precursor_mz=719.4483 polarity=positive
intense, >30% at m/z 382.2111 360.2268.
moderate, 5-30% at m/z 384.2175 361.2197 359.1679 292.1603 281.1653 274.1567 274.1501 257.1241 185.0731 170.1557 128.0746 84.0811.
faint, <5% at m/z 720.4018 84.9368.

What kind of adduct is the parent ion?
[2M+H]+
MONOISOTOPIC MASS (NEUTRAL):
359.2209
Give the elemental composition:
C20H29N3O3
SMILES:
NC(=O)c1cccc(CCNC(=O)N2CCC(OC3CCCC3)CC2)c1
Proper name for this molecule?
N-[2-(3-carbamoylphenyl)ethyl]-4-(cyclopentyloxy)piperidine-1-carboxamide
Which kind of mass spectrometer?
Bruker timsTOF Pro 2
CE:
20/40/60 eV combined
Collision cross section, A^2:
267.3
